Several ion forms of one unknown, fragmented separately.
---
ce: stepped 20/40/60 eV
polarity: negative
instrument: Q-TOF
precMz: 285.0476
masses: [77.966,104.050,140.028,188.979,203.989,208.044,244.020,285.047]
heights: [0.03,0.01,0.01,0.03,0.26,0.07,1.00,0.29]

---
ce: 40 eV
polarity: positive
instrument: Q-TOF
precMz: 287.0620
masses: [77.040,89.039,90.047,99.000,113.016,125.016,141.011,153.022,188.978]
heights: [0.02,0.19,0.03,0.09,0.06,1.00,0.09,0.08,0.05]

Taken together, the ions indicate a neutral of 286.0549 from 285.0476 as [M-H]-, 286.0547 from 287.0620 as [M+H]+.
Q: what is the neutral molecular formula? C12H15ClN2O2S
What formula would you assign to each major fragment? from the [M+H]+ precursor, 188.978 C7H6ClO2S+; 125.016 C7H6Cl+; 113.016 C6H6Cl+; 89.039 C7H5+
What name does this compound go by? 2-chloro-N-(1-cyanobutan-2-yl)-4-methylbenzene-1-sulfonamide
Report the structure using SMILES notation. CCC(CC#N)NS(=O)(=O)c1ccc(C)cc1Cl
